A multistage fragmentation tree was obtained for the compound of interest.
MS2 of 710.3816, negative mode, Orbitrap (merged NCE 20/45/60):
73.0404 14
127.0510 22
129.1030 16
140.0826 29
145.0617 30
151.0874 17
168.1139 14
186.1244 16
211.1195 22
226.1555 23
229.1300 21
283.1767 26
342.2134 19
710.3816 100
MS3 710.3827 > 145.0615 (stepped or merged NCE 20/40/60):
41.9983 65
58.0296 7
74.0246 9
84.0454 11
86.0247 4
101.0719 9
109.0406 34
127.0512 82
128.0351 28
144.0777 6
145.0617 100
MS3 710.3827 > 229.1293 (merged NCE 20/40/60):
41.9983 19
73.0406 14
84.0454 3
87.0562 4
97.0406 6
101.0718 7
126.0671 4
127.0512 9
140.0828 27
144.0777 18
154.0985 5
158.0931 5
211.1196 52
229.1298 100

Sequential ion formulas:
C31H52N9O10- -(C26H43N7O7)-> C5H9N2O3-
- What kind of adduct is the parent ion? [M-H]-
- Assigned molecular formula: C31H53N9O10
- Structure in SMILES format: CCC(C)C(NC(=O)CNC(=O)C(CC(C)C)NC(=O)C1CCCN1C(=O)CN)C(=O)NC(C)C(=O)NCC(=O)NC(CCC(N)=O)C(=O)O
- Give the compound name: Gplgiagq
